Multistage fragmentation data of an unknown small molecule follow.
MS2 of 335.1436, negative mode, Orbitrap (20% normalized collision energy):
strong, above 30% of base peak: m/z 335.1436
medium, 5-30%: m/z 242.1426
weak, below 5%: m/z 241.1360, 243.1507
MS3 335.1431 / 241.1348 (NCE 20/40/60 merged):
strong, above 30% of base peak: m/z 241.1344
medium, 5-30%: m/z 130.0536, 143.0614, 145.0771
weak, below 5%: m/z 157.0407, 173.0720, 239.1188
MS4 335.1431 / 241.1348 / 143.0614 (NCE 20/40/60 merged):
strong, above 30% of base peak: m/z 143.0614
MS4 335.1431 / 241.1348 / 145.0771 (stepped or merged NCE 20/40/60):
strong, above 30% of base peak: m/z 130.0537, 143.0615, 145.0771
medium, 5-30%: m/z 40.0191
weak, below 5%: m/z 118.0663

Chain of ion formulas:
C17H23N2O3S-, minus C2H6O2S gives C15H17N2O-, minus C6H10O gives C9H7N2-
C17H23N2O3S-, minus C2H6O2S gives C15H17N2O-, minus C6H8O gives C9H9N2-
ADDUCT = [M-H]-
FORMULA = C17H24N2O3S
SMILES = CCS(=O)(=O)N1CCCc2ccc(NC(=O)C3CCCC3)cc21
